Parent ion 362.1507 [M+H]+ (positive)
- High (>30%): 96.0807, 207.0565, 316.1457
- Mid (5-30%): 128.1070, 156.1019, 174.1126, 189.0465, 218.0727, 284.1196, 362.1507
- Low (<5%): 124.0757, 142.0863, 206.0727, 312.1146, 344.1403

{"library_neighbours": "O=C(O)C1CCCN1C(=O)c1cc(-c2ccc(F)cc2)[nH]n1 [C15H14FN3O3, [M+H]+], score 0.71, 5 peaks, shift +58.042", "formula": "C18H20FN3O4", "precursor_ion": "C18H21FN3O4+", "smiles": "COCC1(C(=O)O)CCN(C(=O)c2cc(-c3ccc(F)cc3)n[nH]2)CC1", "instrument": "Orbitrap ID-X", "collision_energy": "NCE 30"}
